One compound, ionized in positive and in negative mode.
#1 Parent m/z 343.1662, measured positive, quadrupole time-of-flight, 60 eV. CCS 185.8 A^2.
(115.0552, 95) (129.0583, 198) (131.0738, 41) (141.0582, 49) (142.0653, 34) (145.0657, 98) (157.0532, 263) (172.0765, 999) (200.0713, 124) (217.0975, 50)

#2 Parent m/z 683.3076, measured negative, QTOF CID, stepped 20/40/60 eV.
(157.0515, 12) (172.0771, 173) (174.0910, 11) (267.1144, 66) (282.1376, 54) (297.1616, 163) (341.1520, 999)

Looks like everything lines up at 342.1589 from 343.1662 as [M+H]+; 342.1574 from 683.3076 as [2M-H]- neutral.
{"formula": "C19H22N2O4", "fragments": "from the [M+H]+ precursor, 217.0975 C12H13N2O2+, 200.0713 C12H10NO2+, 172.0765 C11H10NO+, 157.0532 C10H7NO+, 129.0583 C9H7N+", "smiles": "COc1ccc2nc(C)c(C(=O)NC3(C(=O)O)CCCCC3)cc2c1", "name": "1-(6-methoxy-2-methylquinoline-3-amido)cyclohexane-1-carboxylic acid"}
